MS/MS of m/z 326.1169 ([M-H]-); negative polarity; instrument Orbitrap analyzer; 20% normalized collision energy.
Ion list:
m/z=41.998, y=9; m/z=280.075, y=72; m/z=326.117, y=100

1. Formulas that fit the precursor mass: C12H23FNO6P (-1.6 ppm), C9H19ClF5N5 (-2.3 ppm), C14H21N3O4S (-3.4 ppm), C11H23Cl2N5O2 (+4.0 ppm); 26 CHNOPSFCl formulas within 5 ppm
2. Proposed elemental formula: C14H21N3O4S
3. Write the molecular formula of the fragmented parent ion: C14H20N3O4S-
4. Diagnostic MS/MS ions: 41.998 = cyanate
5. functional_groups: sulfonamide, carbamate, pyridine
6. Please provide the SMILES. CCOC(=O)NS(=O)(=O)c1cnccc1NC1CCCCC1
